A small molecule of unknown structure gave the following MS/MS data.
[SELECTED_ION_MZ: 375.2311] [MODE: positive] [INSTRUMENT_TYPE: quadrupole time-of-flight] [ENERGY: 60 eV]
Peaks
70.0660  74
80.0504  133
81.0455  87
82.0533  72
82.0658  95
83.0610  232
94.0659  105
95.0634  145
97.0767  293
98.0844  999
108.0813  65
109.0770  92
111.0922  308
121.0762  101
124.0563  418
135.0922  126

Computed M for [M+H]+: 375.2311 - 1.0073 = 374.2238
40 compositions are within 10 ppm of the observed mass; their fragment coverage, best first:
C18H34N2O4S -0.3 ppm, 96%
C16H28F2N6O2 -1.0 ppm, 96%
C19H27FN6O +2.1 ppm, 96%
No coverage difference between C19H27FN6O and C18H34N2O4S was observed; formula = C19H27FN6O (+2.1 ppm, RDBE 9).
Formulas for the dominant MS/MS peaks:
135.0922 C8H11N2+, loss of C11H17FN4O
124.0563 C7H7FN+, loss of C12H21N5O
121.0762 C7H9N2+, loss of C12H19FN4O
111.0922 C6H11N2+, loss of C13H17FN4O
98.0844 C5H10N2+, loss of C14H18FN4O
97.0767 C5H9N2+, loss of C14H19FN4O
83.0610 C4H7N2+, loss of C15H21FN4O
Structure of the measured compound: 2-{4-[(1-tert-butyl-1H-1,2,3-triazol-4-yl)methyl]piperazin-1-yl}-N-(2-fluorophenyl)acetamide, C19H27FN6O, N1(CC(=O)Nc2ccccc2F)CCN(Cc2cn(C(C)(C)C)nn2)CC1.
Isomers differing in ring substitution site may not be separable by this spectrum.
